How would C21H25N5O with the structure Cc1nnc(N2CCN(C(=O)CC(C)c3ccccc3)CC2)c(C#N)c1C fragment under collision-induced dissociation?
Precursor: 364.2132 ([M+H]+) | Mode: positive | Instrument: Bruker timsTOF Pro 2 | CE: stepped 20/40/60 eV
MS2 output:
105.0704	323
175.0987	457
191.1304	49
201.1146	42
218.1415	999
364.2140	306
